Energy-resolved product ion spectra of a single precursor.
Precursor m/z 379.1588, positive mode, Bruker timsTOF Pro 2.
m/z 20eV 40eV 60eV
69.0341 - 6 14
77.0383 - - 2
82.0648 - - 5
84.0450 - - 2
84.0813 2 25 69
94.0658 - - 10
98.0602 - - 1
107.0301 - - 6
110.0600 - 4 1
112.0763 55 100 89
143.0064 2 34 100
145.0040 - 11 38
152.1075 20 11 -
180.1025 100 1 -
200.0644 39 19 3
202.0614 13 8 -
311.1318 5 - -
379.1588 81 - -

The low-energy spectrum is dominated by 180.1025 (C10H14NO2+), the high-energy spectrum by 143.0064 (C7H5ClF+).
{"adduct": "[M+H]+", "formula": "C20H24ClFN2O2", "smiles": "O=C(C1CC1)N1CCC(C(=O)N(Cc2c(F)cccc2Cl)C2CC2)CC1", "name": "N-[(2-chloro-6-fluorophenyl)methyl]-1-cyclopropanecarbonyl-N-cyclopropylpiperidine-4-carboxamide"}
